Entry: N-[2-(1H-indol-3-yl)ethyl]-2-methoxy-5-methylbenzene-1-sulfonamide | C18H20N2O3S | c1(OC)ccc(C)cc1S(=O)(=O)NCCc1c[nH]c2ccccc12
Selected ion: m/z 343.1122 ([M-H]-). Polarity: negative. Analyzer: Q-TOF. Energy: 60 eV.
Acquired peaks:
minor [≤ 5 %]:
63.965, 106.067, 168.013, 200.052
intermediate [5–30 %]:
79.982, 200.039
dominant [> 30 %]:
77.966, 78.974, 121.053
